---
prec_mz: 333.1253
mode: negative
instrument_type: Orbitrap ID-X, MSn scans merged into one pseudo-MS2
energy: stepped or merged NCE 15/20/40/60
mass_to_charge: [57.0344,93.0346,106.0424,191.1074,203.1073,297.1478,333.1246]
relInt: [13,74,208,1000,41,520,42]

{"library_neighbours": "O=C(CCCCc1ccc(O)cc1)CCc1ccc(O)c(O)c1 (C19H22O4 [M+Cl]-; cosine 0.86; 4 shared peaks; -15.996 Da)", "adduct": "[M+Cl]-", "candidate_formulas": "C19H22O3 (-3.3 ppm), C10H24FN4O3P (-3.7 ppm), C7H20ClFN10 (+4.7 ppm); 15 CHNOPSFCl formulas within 5 ppm", "formula": "C19H22O3", "class": "Linear diarylheptanoids", "np_class": "Shikimates and Phenylpropanoids > Diarylheptanoids > Linear diarylheptanoids", "groups": "ketone, phenol, benzene ring", "name": "Acerogenin G", "smiles": "O=C(CCCCc1ccc(O)cc1)CCc1ccc(O)cc1", "reported_from": "Parthenocissus tricuspidata, Curcuma kwangsiensis, Acer maximowiczianum"}
